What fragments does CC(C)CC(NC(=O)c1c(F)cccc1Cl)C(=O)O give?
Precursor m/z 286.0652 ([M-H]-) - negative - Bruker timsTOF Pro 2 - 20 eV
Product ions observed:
strong (>30%): 156.067 [C7H10NO3-] 286.067 [C13H14ClFNO3-]
medium (5-30%): 113.060 [C6H9O2-] 128.990 [C6H3ClF-]
weak (<5%): 82.067 [C5H8N-] 164.998
Ion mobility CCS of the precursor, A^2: 166.7
